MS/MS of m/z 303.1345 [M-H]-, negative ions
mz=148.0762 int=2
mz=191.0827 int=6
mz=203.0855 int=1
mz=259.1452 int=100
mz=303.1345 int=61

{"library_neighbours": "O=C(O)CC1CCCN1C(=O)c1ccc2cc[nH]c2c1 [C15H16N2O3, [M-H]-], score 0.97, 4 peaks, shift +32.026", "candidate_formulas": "C16H20N2O4 (-1.7 ppm), C17H16N6 (-6.1 ppm), C8H21FN4O7 (+7.7 ppm); 31 CHNOPSFCl formulas within 10 ppm", "formula": "C16H20N2O4", "neutral_losses": "CO2 (carbon dioxide) to 259.1452", "groups": "carboxylic acid; amide; benzene ring; pyrrolidine", "smiles": "CC(=O)NCc1ccc(C(=O)N2CCC(C)(C(=O)O)C2)cc1", "instrument": "Bruker timsTOF Pro 2", "collision_energy": "20 eV", "ccs": "179.8"}
